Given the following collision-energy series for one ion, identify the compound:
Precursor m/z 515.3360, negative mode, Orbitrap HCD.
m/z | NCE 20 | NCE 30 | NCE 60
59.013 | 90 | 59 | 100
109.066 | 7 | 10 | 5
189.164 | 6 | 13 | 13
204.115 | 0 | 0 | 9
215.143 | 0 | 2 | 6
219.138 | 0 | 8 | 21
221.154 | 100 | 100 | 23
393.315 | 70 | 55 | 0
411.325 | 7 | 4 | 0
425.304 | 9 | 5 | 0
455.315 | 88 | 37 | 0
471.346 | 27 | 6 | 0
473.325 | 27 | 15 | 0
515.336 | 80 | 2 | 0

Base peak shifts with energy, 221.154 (C14H21O2-) first, then 59.013 (C2H3O2-) at the top of the ramp.
Question: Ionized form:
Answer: [M-H]-
Question: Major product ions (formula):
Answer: 473.325 C29H45O5-; 471.346 C30H47O4-; 455.315 C29H43O4-; 393.315 C28H41O-; 221.154 C14H21O2-; 219.138 C14H19O2-; 189.164 C14H21-; 109.066 C7H9O-
Question: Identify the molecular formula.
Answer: C31H48O6
Question: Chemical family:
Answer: Lipids and lipid-like molecules > Steroids and steroid derivatives > Steroid esters
Question: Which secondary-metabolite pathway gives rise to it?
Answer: Terpenoids > Triterpenoids > Fusidane triterpenoids
Question: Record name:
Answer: fusidic acid
Question: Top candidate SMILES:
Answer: CC(=O)OC1CC2(C)C(CC(O)C3C4(C)CCC(O)C(C)C4CCC32C)C1=C(CCC=C(C)C)C(=O)O
